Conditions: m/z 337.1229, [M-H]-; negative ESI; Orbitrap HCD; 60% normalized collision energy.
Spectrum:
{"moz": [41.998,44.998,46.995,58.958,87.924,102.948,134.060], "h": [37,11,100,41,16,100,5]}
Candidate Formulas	C16H22N2O4S (+0.4 ppm), C14H24FO6P (+2.1 ppm), C8H22Cl2F2N8 (-3.2 ppm), C11H17F3N6O3 (-3.7 ppm); 35 CHNOPSFCl formulas within 5 ppm
Formula	C16H22N2O4S
Rdbe	7
